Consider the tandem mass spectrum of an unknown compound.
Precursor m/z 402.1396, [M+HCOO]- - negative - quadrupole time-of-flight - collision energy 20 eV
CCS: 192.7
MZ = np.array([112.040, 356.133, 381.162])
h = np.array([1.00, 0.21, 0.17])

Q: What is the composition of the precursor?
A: C16H19F3N5O4-
Q: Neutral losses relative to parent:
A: CH2O2 (formic acid from the adduct) to 356.133
Q: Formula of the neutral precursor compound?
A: C15H18F3N5O2
Q: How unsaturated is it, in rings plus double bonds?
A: 8
Q: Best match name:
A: N-methyl-1-{1-[4-methyl-6-(trifluoromethyl)pyrimidin-2-yl]azetidin-3-yl}-5-oxopyrrolidine-3-carboxamide
Q: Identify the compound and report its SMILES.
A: CNC(=O)C1CC(=O)N(C2CN(c3nc(C)cc(C(F)(F)F)n3)C2)C1
